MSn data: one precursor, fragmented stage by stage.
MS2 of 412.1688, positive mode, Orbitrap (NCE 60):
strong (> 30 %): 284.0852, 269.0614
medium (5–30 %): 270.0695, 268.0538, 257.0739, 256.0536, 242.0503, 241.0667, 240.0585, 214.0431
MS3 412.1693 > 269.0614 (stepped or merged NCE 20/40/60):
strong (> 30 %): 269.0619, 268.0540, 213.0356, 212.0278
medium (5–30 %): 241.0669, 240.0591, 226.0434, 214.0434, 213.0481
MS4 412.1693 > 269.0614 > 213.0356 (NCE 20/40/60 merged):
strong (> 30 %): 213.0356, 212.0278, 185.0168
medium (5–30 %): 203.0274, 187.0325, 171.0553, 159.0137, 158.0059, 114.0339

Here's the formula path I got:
C22H26N3O3S+ -(C8H15O2)-> C14H11N3OS+ -(C3H4O)-> C11H7N3S+
adduct: [M+H]+
formula: C22H25N3O3S
smiles: COc1ccc(-c2csc3ncnc(N4CCOCC5(CCOCC5)C4)c23)cc1
